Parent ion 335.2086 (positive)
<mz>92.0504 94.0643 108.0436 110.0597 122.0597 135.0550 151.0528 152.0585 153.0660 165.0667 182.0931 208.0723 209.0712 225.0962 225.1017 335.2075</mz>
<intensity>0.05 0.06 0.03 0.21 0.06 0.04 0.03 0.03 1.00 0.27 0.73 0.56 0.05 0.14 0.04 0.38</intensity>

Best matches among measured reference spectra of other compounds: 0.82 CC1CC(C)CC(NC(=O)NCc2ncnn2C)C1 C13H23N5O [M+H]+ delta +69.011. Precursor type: [M+H]+. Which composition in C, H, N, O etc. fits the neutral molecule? C17H26N4O3. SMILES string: O=C(NC1CCCCCCC1)N1CCC(c2cc(=O)[nH]c(=O)[nH]2)C1. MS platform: Bruker timsTOF Pro 2. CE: 20/40/60 eV combined. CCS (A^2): 185.3.
